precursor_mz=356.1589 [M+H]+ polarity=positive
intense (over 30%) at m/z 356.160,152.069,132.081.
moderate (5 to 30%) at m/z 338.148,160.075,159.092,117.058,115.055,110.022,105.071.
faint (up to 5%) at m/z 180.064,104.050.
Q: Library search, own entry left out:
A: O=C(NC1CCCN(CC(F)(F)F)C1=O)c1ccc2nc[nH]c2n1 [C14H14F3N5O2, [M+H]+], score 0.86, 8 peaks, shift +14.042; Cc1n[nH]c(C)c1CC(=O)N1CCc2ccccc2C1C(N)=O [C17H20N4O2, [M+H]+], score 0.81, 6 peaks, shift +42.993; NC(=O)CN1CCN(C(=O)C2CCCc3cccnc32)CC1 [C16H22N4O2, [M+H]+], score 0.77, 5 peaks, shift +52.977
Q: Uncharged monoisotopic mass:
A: 355.1508
Q: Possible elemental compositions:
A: C9H22ClF4N7O (+1.6 ppm), C15H25F3NO3P (-2.2 ppm), C17H20F3N3O2 (+2.4 ppm), C16H31Cl2NOS (+3.6 ppm), C10H23FN7O4P (-4.8 ppm); 59 CHNOPSFCl formulas within 10 ppm
Q: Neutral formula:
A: C17H20F3N3O2
Q: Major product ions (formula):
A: 338.148 C17H19F3N3O+; 160.075 C10H10NO+; 159.092 C10H11N2+; 152.069 C6H9F3N+; 117.058 C5H8FNO+
Q: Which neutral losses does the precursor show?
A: H2O (water) to 338.148
Q: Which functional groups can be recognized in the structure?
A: amide; lactam; pyridine; trifluoromethyl
Q: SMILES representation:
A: c1cc(C(=O)NC2CCCN(CC(F)(F)F)C2=O)nc2c1CCCC2
Q: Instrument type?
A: Bruker timsTOF Pro 2
Q: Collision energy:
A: 20/40/60 eV combined
Q: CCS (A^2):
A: 185.2
